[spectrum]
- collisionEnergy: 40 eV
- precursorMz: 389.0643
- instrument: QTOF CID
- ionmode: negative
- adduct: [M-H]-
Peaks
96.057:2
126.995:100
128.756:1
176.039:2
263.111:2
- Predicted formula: C15H14ClF3N4O3
- Molecular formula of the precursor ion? C15H13ClF3N4O3-
- Resolved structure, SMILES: O=C(O)c1ccc(OCCN2CCn3c(nnc3C(F)(F)F)C2)c(Cl)c1
